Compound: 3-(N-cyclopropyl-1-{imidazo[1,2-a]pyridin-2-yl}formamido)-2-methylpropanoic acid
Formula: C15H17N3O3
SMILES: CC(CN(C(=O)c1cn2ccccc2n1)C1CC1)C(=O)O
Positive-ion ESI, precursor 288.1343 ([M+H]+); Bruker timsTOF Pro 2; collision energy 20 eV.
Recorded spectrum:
m/z (Th);Relative;Annotation
70.0649;5;C4H8N+
98.0965;2;C6H12N+
126.0918;30;C7H12NO+
145.0400;100;C8H5N2O+
163.0505;35;
184.0876;10;C11H10N3+
214.0978;3;C12H12N3O+
230.0935;3;C12H12N3O2+
270.1240;4;C15H16N3O2+
288.1340;28;C15H18N3O3+
Ion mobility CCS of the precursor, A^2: 164.6
